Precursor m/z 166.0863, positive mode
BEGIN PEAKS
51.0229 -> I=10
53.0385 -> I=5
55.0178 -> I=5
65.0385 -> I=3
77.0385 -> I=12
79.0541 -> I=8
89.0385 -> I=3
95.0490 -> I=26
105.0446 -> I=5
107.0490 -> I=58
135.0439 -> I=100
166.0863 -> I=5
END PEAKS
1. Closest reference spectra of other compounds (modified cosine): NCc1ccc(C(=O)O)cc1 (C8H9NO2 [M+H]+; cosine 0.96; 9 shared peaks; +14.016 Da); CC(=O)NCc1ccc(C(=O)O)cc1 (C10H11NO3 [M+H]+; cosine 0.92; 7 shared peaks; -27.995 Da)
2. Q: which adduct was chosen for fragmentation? [M+H]+
3. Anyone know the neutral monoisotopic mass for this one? 165.0790
4. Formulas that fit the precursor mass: C9H11NO2 (+0.3 ppm)
5. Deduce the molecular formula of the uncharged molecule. C9H11NO2
6. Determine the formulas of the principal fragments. 135.0439 C8H7O2+, 107.0490 C7H7O+, 95.0490 C6H7O+, 79.0541 C6H7+, 77.0385 C6H5+
7. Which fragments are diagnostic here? 77.0385 = phenyl
8. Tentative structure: CNCc1ccc(C(=O)O)cc1
9. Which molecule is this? 4-[(methylamino)methyl]benzoic acid
10. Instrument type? Orbitrap ID-X, MSn scans merged into one pseudo-MS2
11. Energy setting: merged NCE 15/20/30/40/60
